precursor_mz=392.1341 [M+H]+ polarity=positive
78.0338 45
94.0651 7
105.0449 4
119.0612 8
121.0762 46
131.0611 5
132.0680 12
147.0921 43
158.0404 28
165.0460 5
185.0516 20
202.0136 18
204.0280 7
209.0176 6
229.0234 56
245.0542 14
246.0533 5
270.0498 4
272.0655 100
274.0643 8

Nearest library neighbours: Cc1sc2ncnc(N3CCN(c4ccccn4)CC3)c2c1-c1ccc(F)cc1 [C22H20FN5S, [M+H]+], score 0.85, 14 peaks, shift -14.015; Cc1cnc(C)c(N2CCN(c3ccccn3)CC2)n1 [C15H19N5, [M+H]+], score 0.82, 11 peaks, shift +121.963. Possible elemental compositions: C21H18FN5S (+0.3 ppm), C13H23ClN7O3P (-5.2 ppm), C23H21NO3S (+6.7 ppm); 128 CHNOPSFCl formulas within 10 ppm. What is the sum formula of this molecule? C21H18FN5S. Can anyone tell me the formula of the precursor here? C21H19FN5S+. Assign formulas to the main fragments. 272.0655 C14H11FN3S+; 229.0234 C12H6FN2S+; 209.0176 C12H5N2S+; 147.0921 C9H11N2+; 131.0611 C8H7N2+; 121.0762 C7H9N2+; 119.0612 C7H7N2+; 78.0338 C5H4N+. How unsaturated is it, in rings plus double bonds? 15. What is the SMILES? Fc1ccc(-c2csc3ncnc(N4CCN(c5ccccn5)CC4)c23)cc1. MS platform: Bruker timsTOF Pro 2. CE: 60 eV. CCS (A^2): 189.1.
